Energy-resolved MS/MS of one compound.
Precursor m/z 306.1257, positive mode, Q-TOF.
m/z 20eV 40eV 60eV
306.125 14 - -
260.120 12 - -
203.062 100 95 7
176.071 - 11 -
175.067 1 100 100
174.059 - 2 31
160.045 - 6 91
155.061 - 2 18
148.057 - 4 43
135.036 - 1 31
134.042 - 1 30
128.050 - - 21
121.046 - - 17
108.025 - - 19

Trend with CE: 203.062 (C11H8FN2O+) dominant early, 175.067 (C10H8FN2+) dominant late.
Adduct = [M+H]+
Fragments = 260.120 C14H15FN3O+, 203.062 C11H8FN2O+, 175.067 C10H8FN2+, 174.059 C10H7FN2+, 160.045 C9H5FN2+
Formula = C15H16FN3O3
Smiles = Cc1nc2cc(F)cc(C(=O)N(C)C(C)C(=O)O)c2nc1C
